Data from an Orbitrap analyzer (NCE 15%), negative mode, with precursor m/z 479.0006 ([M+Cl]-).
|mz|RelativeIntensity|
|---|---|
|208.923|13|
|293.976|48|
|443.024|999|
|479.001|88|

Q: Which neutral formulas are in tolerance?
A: C18H18Cl2N2O5S (-0.3 ppm), C16H12Cl2F2N6O3 (-0.9 ppm), C18H13F4N2O3PS (-1.9 ppm); 193 CHNOPSFCl formulas within 5 ppm
Q: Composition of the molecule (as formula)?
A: C18H18Cl2N2O5S
Q: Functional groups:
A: amide; methoxy; sulfonamide; benzene ring; morpholine; aryl chloride
Q: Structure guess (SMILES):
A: c1cc(NC(=O)c2cc(S(=O)(=O)N3CCOCC3)c(Cl)cc2Cl)ccc1OC
